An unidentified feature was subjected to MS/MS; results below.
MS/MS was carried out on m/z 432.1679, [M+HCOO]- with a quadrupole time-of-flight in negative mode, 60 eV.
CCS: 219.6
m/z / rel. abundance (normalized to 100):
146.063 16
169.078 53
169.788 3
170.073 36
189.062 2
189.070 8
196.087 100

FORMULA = C22H21N5O2
NAME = 3-[4-(2-phenylpyrimidin-4-yl)piperazine-1-carbonyl]benzamide
SMILES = NC(=O)c1cccc(C(=O)N2CCN(c3ccnc(-c4ccccc4)n3)CC2)c1
